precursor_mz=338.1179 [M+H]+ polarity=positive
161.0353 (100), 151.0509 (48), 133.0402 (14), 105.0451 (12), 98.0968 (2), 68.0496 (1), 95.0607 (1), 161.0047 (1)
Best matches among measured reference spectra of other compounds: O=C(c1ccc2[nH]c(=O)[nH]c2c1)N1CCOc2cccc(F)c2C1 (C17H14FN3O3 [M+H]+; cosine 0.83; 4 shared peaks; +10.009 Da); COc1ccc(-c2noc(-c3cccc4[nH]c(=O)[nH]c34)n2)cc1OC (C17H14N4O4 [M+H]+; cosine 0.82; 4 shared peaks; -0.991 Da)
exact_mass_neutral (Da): 337.1096
Deduce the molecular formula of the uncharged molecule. C15H19N3O4S
Label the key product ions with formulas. 161.0353 C8H5N2O2+; 133.0402 C7H5N2O+; 105.0451 C6H5N2+
What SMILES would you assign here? CS(=O)(=O)C1CCCN(C(=O)c2ccc3[nH]c(=O)[nH]c3c2)CC1
Which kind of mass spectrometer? Orbitrap ID-X
Energy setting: NCE 60
